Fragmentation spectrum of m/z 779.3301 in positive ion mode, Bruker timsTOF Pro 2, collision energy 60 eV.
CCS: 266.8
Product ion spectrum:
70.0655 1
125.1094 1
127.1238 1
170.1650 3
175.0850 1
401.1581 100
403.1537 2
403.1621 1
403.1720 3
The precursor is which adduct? [2M+Na]+
Neutral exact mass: 378.1692
Top-ranked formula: C21H22N4O3
What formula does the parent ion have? C42H44N8NaO6+
MS2 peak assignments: 401.1581 C21H22N4NaO3+
Proposed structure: CCn1c(=O)n(CC(=O)Nc2cccc(C3CCC(=O)N3)c2)c2ccccc21
